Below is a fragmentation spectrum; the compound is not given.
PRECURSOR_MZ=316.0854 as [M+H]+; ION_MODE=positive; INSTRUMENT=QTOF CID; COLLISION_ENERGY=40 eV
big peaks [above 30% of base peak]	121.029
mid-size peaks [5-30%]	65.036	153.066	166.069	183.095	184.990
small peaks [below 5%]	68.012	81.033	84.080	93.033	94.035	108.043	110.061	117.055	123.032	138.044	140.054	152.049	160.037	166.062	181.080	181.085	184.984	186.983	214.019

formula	C13H17NO6S
smiles	c12cccc(S(=O)(=O)NC(CC(C)C)C(=O)O)c1OCO2
